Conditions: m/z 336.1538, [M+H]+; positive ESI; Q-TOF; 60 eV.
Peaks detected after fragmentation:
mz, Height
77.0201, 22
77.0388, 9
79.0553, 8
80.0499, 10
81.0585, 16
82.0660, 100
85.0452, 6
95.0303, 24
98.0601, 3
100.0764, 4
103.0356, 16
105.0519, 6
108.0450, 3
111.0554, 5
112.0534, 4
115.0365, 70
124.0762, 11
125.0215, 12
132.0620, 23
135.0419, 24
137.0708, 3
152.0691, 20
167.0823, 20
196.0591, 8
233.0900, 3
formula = C14H20F3N3O3
smiles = Cc1noc(C)c1C(C)NC(=O)N1CCC(O)(C(F)(F)F)CC1
